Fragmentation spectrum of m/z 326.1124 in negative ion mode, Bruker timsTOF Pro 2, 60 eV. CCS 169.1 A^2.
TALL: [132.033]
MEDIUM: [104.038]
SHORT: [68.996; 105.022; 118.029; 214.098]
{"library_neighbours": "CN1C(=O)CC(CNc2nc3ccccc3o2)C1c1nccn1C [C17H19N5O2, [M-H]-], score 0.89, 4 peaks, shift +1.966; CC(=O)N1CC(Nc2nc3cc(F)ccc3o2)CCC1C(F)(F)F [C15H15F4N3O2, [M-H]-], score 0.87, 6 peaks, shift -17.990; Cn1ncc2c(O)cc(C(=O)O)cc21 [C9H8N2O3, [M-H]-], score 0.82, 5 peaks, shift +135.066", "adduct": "[M-H]-", "neutral_mass": "327.1195", "formula": "C15H16F3N3O2", "smiles": "CC(=O)N1CC(Nc2nc3ccccc3o2)CCC1C(F)(F)F", "name": "1-{5-[(1,3-benzoxazol-2-yl)amino]-2-(trifluoromethyl)piperidin-1-yl}ethan-1-one"}
